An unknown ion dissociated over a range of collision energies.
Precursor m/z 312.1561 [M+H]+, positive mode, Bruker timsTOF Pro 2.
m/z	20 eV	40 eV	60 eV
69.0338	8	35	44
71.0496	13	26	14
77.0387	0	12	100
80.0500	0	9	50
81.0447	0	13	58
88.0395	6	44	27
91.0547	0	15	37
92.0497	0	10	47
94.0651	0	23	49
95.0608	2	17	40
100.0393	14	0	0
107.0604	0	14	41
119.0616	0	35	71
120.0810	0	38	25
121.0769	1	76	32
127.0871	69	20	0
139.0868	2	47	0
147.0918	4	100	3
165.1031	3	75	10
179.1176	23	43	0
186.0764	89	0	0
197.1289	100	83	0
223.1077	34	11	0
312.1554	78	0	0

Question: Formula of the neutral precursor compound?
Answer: C14H21N3O5
Question: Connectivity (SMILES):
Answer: COCCn1cc(C2OCCC2C(=O)NC(C)C(=O)O)cn1
